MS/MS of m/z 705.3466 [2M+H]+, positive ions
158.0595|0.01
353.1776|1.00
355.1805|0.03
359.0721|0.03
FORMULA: C20H21FN4O
FRAGMENTS: 353.1776 C20H22FN4O+
INSTRUMENT: Bruker timsTOF Pro 2
COLLISION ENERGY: 20 eV
CCS: 256.9
